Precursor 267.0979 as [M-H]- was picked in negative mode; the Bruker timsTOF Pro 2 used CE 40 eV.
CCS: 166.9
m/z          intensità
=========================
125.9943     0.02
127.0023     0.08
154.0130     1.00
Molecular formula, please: C13H17FN2OS. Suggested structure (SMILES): CSc1ccc(NCC(=O)NCC2CC2)cc1F. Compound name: N-(cyclopropylmethyl)-2-{[3-fluoro-4-(methylsulfanyl)phenyl]amino}acetamide.
